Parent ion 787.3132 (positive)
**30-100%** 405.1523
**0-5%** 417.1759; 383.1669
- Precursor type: [2M+Na]+
- Determine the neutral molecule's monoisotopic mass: 382.1617
- what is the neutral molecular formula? C18H21F3N4O2
- Instrument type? Bruker timsTOF Pro 2
- Which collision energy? 20 eV
- CCS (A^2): 263.0
